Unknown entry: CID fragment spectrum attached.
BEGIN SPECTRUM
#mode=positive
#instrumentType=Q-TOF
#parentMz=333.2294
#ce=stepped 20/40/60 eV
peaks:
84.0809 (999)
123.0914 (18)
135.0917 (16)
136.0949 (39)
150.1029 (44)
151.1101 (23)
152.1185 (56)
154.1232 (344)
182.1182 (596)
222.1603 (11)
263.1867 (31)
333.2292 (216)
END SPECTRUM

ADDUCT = [M+H]+
FORMULA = C18H28N4O2
SMILES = CCCC(=O)N1CCCCC1C(=O)NCc1ccnc(N(C)C)c1
NAME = 1-butanoyl-N-{[2-(dimethylamino)pyridin-4-yl]methyl}piperidine-2-carboxamide
